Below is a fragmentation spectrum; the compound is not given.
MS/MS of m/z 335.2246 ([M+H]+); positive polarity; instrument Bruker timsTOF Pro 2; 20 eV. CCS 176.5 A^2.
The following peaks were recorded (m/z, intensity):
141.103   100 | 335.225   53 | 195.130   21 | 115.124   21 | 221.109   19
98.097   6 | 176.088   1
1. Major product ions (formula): 221.109 C12H14FN2O+, 195.130 C11H16FN2+, 141.103 C7H13N2O+, 115.124 C6H15N2+, 98.097 C6H12N+
2. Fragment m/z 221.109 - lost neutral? C6H14N2
3. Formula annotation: C18H27FN4O
4. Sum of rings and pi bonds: 7
5. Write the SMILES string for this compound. CN1CCCC(NC(=O)NCC2CCN(c3ccc(F)cc3)C2)C1
